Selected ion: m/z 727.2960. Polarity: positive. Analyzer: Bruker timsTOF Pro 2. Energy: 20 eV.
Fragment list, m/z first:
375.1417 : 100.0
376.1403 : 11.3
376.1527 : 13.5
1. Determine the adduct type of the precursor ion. [2M+Na]+
2. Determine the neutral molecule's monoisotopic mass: 352.1535
3. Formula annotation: C19H20N4O3
